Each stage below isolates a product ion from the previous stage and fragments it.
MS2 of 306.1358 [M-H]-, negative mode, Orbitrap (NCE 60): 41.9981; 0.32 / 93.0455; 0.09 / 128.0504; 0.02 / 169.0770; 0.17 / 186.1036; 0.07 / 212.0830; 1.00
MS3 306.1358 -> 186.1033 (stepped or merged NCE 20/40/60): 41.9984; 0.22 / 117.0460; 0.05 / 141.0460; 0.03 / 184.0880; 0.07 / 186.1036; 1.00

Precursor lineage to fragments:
C17H16N5O- -(C6H4N2O)-> C11H12N3-
{"formula": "C17H17N5O", "smiles": "Cc1cnc(C(=O)Nc2cccc(-c3nc(C)c(C)[nH]3)c2)cn1"}
